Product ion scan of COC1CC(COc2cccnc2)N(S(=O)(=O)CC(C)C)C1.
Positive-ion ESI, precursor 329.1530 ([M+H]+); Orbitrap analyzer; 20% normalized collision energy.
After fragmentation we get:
data = [(82.0651,6),(96.0443,6),(112.0758,4),(113.0835,62),(114.0913,27),(128.0706,6),(130.0862,2),(170.1541,2),(178.0535,5),(202.0896,5),(216.0692,17),(234.1162,100),(329.1534,65)]
